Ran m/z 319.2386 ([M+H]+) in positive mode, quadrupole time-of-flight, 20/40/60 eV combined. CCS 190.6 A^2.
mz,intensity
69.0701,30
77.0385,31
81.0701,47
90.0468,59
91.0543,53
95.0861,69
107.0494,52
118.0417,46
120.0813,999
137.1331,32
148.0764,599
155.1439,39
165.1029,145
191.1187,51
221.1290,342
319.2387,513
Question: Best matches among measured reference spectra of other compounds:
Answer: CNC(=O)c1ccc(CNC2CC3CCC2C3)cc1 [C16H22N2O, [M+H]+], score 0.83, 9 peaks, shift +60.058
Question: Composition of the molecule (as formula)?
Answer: C19H30N2O2
Question: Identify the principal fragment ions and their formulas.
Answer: 221.1290 C12H17N2O2+; 148.0764 C9H10NO+; 120.0813 C8H10N+
Question: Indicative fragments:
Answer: 91.0543 = benzyl/tropylium
Question: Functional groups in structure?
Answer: amide, secondary amine, benzene ring
Question: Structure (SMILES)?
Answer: C1(NCc2ccc(C(=O)NC)cc2)CCOC(C(CC)CC)C1
